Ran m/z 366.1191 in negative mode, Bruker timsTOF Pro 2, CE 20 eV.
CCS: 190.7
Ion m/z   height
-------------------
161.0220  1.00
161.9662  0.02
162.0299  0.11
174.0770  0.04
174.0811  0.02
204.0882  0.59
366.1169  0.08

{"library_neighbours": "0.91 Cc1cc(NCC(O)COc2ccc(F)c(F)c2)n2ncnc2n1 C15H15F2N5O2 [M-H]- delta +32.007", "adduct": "[M-H]-", "formula": "C16H16F3N5O2", "fragments": "204.0882 C9H10N5O-, 174.0770 C8H8N5-, 161.0220 C7H4F3O-", "rdbe": "10", "smiles": "Cc1cc(NCC(O)COc2cccc(C(F)(F)F)c2)n2ncnc2n1"}
